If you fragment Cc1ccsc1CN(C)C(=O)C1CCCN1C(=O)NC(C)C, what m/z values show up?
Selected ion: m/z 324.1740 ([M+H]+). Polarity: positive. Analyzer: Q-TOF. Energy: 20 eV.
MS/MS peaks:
|m/e|RelativeIntensity|label|
|:-:|:-:|:-:|
|241.1239|3||
|239.1237|10|C12H19N2OS+|
|183.1127|9|C9H15N2O2+|
|175.0983|2||
|155.1185|18|C8H15N2O+|
|141.1035|3|C7H13N2O+|
|129.1017|4|C6H13N2O+|
|113.0205|2||
|111.0270|100|C6H7S+|
|70.0655|7|C4H8N+|
Collision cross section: 255.9
